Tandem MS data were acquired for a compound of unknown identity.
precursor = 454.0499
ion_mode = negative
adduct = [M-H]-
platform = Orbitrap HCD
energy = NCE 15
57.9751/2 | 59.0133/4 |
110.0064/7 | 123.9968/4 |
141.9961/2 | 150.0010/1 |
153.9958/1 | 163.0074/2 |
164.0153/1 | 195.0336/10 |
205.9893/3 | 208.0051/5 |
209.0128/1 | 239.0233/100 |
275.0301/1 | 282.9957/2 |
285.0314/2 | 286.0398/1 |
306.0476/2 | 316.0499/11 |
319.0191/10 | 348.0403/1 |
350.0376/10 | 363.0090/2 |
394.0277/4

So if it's [M-H]-, the molecule itself is 454.0499 + 1.0073 = 455.0572 Da.
Candidates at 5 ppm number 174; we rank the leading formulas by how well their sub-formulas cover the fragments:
C12H13F4N9O2S2 +0.4 ppm, 100%
C16H17N5O7S2 +0.5 ppm, 100%
C12H20Cl2N9O2PS -0.8 ppm, 100%
C14H11F2N9O5S 0.0 ppm, 99%
C15H17Cl2F2N5O5 -0.7 ppm, 99%
Equal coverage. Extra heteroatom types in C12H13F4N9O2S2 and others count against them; C16H17N5O7S2 stands (+0.5 ppm, RDBE 11).
With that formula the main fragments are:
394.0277 C14H12N5O5S2-, loss of acetic acid (C2H4O2)
123.9968 C4H2N3S-, loss of C12H14N2O7S
110.0064 C5H4NS-, loss of C11H12N4O7S
59.0133 C2H3O2-, loss of C14H13N5O5S2; acetate or sugar cross-ring ion
Fragment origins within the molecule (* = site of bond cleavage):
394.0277 *CC1=C(C(=O)O)N2C(=O)C(NC(=O)C(=NOC)c3csc(N)n3)C2SC1
123.9968 *N=C(*)c1csc(N)n1
59.0133 *OC(C)=O
Answer: cefotaxime; C16H17N5O7S2; CON=C(C(=O)NC1C(=O)N2C(C(=O)O)=C(COC(C)=O)CSC12)c1csc(N)n1
